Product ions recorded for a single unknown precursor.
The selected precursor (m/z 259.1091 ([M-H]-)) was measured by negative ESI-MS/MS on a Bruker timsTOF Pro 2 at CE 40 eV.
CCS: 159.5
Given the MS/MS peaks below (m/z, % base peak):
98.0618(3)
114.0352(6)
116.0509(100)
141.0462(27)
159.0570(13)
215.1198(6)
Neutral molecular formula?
C14H16N2O3
Proposed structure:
CC(CCC(=O)O)NC(=O)c1cccc2cc[nH]c12
